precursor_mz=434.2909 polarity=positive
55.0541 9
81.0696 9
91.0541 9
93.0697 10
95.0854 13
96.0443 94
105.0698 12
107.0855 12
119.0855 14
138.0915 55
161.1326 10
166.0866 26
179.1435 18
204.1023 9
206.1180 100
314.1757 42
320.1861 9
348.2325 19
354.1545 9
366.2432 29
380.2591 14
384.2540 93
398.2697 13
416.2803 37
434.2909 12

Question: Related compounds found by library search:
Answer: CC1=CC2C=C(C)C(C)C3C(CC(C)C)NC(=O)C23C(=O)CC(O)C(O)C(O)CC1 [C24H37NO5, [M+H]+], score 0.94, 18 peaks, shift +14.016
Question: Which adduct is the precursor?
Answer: [M+H]+
Question: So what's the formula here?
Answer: C25H39NO5
Question: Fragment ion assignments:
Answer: 416.2803 C25H38NO4+; 384.2540 C24H34NO3+; 366.2432 C24H32NO2+; 314.1757 C19H24NO3+; 96.0443 C5H6NO+
Question: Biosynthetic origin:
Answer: Alkaloids > Pseudoalkaloids
Question: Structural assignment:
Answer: COC1CC(=O)C23C(=O)NC(CC(C)C)C2C(C)C(C)=CC3C=C(C)CCC(O)C1O
Question: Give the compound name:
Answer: Flavichalasine F
Question: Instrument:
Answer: Orbitrap ID-X
Question: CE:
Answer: stepped or merged NCE 15/20/60
